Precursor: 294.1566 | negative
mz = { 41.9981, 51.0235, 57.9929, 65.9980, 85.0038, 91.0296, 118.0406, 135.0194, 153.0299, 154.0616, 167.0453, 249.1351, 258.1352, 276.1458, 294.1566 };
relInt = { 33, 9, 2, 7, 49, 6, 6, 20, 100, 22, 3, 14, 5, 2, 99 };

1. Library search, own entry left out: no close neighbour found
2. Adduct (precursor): [M-H]-
3. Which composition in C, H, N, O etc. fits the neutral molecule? C13H21N5O3
4. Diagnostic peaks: 41.9981 = cyanate
5. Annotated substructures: amide, primary amine, nitro, pyrrolidine, pyrazole
6. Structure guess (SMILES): CCCc1[nH]nc(C(=O)N2CC(CN)CC2C)c1[N+](=O)[O-]
7. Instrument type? Orbitrap ID-X
8. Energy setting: NCE 45
